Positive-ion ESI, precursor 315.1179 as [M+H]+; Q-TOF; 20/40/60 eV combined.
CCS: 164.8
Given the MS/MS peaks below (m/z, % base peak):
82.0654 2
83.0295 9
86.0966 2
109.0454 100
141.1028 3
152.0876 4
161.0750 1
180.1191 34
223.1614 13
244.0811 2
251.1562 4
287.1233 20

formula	C14H19FN2O3S
smiles	CCC1C(=O)NCCCN1S(=O)(=O)Cc1cccc(F)c1
